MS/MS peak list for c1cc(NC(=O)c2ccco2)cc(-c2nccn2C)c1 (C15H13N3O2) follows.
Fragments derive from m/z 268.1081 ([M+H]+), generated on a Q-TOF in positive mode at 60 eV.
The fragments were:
77.0391; 46 | 95.0133; 560 | 104.0502; 89 | 116.0499; 66 | 117.0555; 83 | 118.0613; 65 | 119.0609; 257 | 131.0620; 106 | 132.0446; 72 | 145.0764; 999 | 155.0607; 57 | 156.0686; 157 | 157.0738; 87 | 158.0478; 48 | 172.0873; 313 | 200.0821; 129
CCS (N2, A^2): 164.4
